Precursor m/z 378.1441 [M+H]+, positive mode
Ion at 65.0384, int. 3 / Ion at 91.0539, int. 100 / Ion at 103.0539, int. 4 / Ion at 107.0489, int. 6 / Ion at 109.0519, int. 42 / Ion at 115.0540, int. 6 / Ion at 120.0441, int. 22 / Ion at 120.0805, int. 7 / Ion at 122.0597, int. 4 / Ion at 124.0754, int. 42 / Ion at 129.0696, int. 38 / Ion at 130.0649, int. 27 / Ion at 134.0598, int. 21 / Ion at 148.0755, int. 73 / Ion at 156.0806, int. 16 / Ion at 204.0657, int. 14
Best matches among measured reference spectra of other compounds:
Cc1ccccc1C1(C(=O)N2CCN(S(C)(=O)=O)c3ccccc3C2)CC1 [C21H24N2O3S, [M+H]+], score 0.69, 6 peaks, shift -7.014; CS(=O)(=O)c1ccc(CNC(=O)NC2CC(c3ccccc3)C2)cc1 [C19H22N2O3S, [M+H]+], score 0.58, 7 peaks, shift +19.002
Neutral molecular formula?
C21H19N3O4
Identify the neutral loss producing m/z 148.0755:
C12H10N2O3
Chemical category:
Carboxylic acids and derivatives / Amino acids, peptides, and analogues
Groups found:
amide, lactam, benzene ring
Annotated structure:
CN1C(=O)C(NC(=O)c2cc(Cc3ccccc3)on2)COc2ccccc21
MS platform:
Orbitrap ID-X
Which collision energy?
NCE 60
